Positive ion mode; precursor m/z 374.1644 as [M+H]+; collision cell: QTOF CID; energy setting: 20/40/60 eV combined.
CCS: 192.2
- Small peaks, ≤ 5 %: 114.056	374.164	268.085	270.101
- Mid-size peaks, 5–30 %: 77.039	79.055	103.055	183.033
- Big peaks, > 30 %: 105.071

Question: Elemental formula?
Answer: C20H24ClN3O2
Question: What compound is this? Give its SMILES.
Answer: c1c(C(=O)N2CCOCC2)cnc(N(CC)Cc2ccccc2C)c1Cl
Question: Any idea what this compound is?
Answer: 3-chloro-N-ethyl-N-[(2-methylphenyl)methyl]-5-(morpholine-4-carbonyl)pyridin-2-amine
